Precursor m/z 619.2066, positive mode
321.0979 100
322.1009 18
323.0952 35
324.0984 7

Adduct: [2M+Na]+
Formula: C14H19ClN2O3
Instrument: Bruker timsTOF Pro 2
Collision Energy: 40 eV
Ccs: 228.1
